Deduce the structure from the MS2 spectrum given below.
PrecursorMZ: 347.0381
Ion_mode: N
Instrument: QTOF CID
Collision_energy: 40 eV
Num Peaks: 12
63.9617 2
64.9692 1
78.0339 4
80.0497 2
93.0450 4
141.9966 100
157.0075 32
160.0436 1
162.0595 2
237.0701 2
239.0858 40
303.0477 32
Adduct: [M-H]-
Neutral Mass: 348.0450
Precursor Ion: C12H15N2O6S2-
Fragments: 303.0477 C11H15N2O4S2-, 239.0858 C11H15N2O2S-, 157.0075 C5H5N2O2S-, 141.9966 C5H4NO2S-, 78.0339 C5H4N-
Neutral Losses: CO2 (carbon dioxide) to 303.0477
Formula: C12H16N2O6S2
Rdbe: 6
Groups: carboxylic acid, sulfonamide, pyridine
Smiles: O=C(O)c1ccc(S(=O)(=O)NCC2CCS(=O)(=O)CC2)cn1
